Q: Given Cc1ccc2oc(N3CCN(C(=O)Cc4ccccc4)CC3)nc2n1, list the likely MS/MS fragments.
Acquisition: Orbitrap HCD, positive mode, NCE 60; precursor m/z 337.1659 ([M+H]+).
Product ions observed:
mass | RA
:-: | :-:
70.065 | 63
71.060 | 17
91.054 | 90
117.070 | 51
150.066 | 34
176.082 | 72
188.107 | 60
219.124 | 100
